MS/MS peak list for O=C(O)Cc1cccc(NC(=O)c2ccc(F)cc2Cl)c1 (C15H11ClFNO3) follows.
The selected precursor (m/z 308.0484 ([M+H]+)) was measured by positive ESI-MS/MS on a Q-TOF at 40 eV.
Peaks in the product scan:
104.0502:4 128.9909:8[C6H3ClF+] 132.0449:100[C8H6NO+] 156.9859:71[C7H3ClFO+] 183.0603:2 184.0695:8 198.0730:4[C13H9FN+] 199.0802:6[C13H10FN+] 226.0663:5[C14H9FNO+] 227.0737:6[C14H10FNO+] 262.0441:8[C14H10ClFNO+]
